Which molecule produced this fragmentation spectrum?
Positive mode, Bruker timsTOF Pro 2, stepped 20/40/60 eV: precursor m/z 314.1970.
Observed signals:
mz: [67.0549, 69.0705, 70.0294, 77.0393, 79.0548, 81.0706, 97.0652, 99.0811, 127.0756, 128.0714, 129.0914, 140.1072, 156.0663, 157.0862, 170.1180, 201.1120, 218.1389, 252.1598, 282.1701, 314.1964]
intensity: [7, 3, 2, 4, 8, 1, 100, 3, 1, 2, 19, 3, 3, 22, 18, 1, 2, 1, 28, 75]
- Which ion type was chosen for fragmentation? [M+H]+
- Suggest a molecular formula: C16H27NO5
- Identify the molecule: 4-[4-(methoxymethyl)oxane-4-carbonyl]-1,9-dioxa-4-azaspiro[5.5]undecane
- SMILES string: COCC1(C(=O)N2CCOC3(CCOCC3)C2)CCOCC1
